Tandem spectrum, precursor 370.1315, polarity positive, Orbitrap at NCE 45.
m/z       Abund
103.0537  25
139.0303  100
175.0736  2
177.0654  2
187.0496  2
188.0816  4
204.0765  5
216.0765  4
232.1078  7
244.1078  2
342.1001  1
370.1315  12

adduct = [M+H]+
candidate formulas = C12H21ClF5N3O2 (-0.1 ppm), C20H20ClN3O2 (-0.5 ppm), C15H21Cl2N7 (+1.8 ppm), C18H24FNO2S2 (+2.6 ppm); 47 CHNOPSFCl formulas within 5 ppm
formula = C20H20ClN3O2
fragments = 232.1078 C12H14N3O2+, 139.0303 C8H8Cl+, 103.0537 C8H7+
smiles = CCOc1ccccc1-n1ccnc(NCCc2ccc(Cl)cc2)c1=O
